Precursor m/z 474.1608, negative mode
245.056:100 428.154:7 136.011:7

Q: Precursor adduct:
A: [M+HCOO]-
Q: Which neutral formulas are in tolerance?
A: C14H28ClN5O8 (-0.1 ppm), C21H24FN5O2S (-2.0 ppm), C16H30F2N3O4PS (-8.6 ppm); 158 CHNOPSFCl formulas within 10 ppm
Q: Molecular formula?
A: C21H24FN5O2S
Q: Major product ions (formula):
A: 428.154 C21H23FN5O2S-, 245.056 C13H10FN2S-
Q: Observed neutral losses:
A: CH2O2 (formic acid from the adduct) to 428.154
Q: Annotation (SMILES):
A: Cc1nn(Cc2ccc(F)cc2)c2sc(C(=O)N3CCCCC3CNC(N)=O)cc12
Q: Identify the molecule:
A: [(1-{1-[(4-fluorophenyl)methyl]-3-methyl-1H-thieno[2,3-c]pyrazole-5-carbonyl}piperidin-2-yl)methyl]urea
Q: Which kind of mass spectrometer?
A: Bruker timsTOF Pro 2
Q: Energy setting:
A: 40 eV
Q: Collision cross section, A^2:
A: 214.9
